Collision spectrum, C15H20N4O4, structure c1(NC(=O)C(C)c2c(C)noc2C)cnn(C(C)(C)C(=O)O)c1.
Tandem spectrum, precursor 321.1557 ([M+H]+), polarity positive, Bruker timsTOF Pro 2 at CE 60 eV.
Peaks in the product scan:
+++ 30-100%: 82.066 [C5H8N+] 124.076 [C7H10NO+] | ++ 5-30%: 80.050 [C5H6N+] 82.041 [C3H4N3+] 92.051 [C6H6N+] 110.036 [C4H4N3O+] 110.060 [C6H8NO+] | + 0-5%: 79.055 95.062 [C5H7N2+] 107.062 [C6H7N2+] 107.070 108.045 [C6H6NO+] 108.062 122.071 [C6H8N3+] 136.074 137.085 147.078 172.087 176.084 [C9H10N3O+]
